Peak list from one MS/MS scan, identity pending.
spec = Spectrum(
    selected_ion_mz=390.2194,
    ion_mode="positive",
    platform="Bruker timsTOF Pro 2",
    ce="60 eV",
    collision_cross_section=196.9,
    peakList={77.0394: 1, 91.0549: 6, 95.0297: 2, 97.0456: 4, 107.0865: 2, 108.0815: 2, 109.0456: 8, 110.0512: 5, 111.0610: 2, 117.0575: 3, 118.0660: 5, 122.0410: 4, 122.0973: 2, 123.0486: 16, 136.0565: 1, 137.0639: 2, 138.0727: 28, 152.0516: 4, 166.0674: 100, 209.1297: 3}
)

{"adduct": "[M+H]+", "formula": "C21H28FN3O3", "smiles": "CC(=O)N1CC2(CCN(C(=O)c3ccc(N(C)C)c(F)c3)CC2)C2COCC21"}
